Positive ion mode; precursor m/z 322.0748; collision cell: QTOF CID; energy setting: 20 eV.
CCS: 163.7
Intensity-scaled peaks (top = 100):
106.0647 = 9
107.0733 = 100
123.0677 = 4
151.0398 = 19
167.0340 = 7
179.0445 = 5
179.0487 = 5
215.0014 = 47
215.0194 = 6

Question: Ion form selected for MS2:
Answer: [M+H]+
Question: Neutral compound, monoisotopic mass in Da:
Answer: 321.0671
Question: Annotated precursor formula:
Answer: C15H16NO5S+
Question: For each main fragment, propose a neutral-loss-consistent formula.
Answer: 215.0014 C8H7O5S+; 151.0398 C8H7O3+; 107.0733 C7H9N+
Question: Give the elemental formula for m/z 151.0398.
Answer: C8H7O3+
Question: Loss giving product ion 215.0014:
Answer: C7H9N
Question: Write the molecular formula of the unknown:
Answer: C15H15NO5S
Question: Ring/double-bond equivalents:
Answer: 9
Question: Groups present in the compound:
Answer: carboxylic acid, aniline nitrogen, sulfonamide, benzene ring
Question: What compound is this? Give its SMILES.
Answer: Cc1cccc(NS(=O)(=O)c2ccc(OCC(=O)O)cc2)c1
Question: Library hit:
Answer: 2-{4-[(3-methylphenyl)sulfamoyl]phenoxy}acetic acid
